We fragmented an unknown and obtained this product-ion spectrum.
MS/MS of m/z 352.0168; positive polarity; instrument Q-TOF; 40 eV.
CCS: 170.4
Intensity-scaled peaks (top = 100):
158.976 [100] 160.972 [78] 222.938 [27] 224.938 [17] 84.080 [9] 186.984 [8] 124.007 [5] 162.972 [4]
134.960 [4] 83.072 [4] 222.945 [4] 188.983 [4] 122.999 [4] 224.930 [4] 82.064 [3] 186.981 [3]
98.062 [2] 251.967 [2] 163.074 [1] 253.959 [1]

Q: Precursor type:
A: [M+H]+
Q: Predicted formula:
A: C13H15Cl2NO4S
Q: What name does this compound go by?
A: 1-(4,5-dichloro-2-methylbenzenesulfonyl)piperidine-4-carboxylic acid
Q: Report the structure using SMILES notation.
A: Cc1cc(Cl)c(Cl)cc1S(=O)(=O)N1CCC(C(=O)O)CC1
